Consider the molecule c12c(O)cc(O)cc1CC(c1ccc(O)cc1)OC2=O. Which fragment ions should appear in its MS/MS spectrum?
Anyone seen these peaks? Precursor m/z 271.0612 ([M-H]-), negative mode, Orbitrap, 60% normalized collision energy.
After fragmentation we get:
41.0032	39
65.0032	11
93.0346	17
117.0347	16
143.0503	100
157.0659	14
167.0502	58
169.0659	21
180.0580	45
181.0658	34
183.0450	30
185.0607	23
197.0605	22
208.0526	29
209.0604	35
211.0396	21
224.0473	12
225.0552	27
252.0419	8
253.0497	12
